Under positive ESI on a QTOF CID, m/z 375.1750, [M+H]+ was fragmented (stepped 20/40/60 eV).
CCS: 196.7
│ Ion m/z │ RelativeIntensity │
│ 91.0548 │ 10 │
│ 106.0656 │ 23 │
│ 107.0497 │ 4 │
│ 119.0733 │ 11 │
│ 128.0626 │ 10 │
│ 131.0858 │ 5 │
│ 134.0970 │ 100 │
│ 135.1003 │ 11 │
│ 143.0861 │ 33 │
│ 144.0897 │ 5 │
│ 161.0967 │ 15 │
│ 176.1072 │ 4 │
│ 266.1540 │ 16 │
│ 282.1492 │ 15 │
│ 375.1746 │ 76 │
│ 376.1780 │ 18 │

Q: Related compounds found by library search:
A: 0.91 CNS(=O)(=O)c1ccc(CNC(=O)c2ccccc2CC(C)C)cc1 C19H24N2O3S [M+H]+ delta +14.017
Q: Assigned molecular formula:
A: C20H26N2O3S
Q: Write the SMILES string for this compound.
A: CCNS(=O)(=O)c1ccc(CNC(=O)c2ccccc2CC(C)C)cc1
